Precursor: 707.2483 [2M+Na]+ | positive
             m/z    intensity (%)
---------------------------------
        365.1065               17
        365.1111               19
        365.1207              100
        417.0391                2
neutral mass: 342.1304
formula: C15H17F3N4O2
instrument: Bruker timsTOF Pro 2
collision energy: 40 eV
ccs: 234.7
